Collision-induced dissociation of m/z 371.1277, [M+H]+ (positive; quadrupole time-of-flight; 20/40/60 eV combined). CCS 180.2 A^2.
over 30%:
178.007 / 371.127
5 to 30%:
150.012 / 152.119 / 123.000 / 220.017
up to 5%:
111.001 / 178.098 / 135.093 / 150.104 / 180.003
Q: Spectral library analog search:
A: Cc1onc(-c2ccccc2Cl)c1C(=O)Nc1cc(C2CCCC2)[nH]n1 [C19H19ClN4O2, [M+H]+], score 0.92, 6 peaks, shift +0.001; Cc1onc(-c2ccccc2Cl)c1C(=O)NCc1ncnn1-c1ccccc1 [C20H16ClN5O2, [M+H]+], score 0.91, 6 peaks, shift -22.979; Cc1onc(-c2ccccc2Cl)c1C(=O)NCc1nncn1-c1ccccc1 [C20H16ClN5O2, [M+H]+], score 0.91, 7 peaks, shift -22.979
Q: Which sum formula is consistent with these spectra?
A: C19H19ClN4O2
Q: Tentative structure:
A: Cc1onc(-c2ccccc2Cl)c1C(=O)N1CCC(c2ncc[nH]2)CC1
